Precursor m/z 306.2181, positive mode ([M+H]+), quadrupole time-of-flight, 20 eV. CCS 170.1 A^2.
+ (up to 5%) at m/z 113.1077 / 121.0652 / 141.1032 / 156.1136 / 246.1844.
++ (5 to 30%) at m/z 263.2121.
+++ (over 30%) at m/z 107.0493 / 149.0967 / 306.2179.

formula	C17H27N3O2
smiles	CC(C)Oc1ccccc1CN1CCCCC1CNC(N)=O
name	[(1-{[2-(propan-2-yloxy)phenyl]methyl}piperidin-2-yl)methyl]urea
